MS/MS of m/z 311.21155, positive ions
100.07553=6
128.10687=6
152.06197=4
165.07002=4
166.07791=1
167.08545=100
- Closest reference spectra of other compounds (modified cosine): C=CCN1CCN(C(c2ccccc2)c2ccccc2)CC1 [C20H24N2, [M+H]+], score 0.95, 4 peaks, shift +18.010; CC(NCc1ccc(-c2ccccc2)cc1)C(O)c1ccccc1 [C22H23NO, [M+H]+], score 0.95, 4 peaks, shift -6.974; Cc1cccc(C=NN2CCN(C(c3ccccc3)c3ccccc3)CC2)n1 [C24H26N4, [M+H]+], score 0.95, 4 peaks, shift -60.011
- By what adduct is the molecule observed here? [M+H]+
- Predicted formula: C20H26N2O
- Determine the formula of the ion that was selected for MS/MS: C20H27N2O+
- Identify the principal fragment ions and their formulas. 167.08545 C13H11+; 165.07002 C13H9+; 152.06197 C12H8+; 128.10687 C7H14NO+; 100.07553 C5H10NO+
- Inferred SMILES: c1ccc(-c2ccc(CNCCCN3CCOCC3)cc2)cc1
- Instrument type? Orbitrap ID-X
- Which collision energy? NCE 60%
